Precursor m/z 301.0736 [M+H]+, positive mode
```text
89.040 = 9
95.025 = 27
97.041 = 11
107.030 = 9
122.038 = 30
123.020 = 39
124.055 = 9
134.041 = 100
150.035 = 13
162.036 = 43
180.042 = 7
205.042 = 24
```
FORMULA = C14H9FN4O3
GROUPS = amide, benzene ring, aryl fluoride
NAME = N-[3-(2-fluorophenyl)-1,2-oxazol-5-yl]-6-oxo-1,6-dihydropyridazine-3-carboxamide
SMILES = O=C(Nc1cc(-c2ccccc2F)no1)c1ccc(=O)[nH]n1
INSTRUMENT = Bruker timsTOF Pro 2
COLLISION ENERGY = 40 eV
CCS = 166.0
